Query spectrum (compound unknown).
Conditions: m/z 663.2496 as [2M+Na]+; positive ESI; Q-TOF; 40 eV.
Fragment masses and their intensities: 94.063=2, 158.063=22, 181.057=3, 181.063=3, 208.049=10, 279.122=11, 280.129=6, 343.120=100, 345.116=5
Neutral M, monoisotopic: 320.1307. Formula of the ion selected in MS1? C30H40N8NaO4S2+. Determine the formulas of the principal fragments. 343.120 C15H20N4NaO2S+, 279.122 C14H16N4NaO+, 208.049 C10H7N3NaO+. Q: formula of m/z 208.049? C10H7N3NaO+. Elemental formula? C15H20N4O2S. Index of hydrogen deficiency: 8. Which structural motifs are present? urea; benzene ring; pyrazole. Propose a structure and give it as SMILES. CC(CS(C)=O)N(C)C(=O)Nc1ccn(-c2ccccc2)n1.
